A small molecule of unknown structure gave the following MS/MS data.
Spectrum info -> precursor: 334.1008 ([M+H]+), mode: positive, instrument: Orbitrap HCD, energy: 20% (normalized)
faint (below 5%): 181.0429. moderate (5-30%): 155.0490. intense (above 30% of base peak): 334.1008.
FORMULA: C19H15N3OS
SMILES: Cc1cc(C)c2sc(NC(=O)c3ccc4ccccc4c3)nc2n1
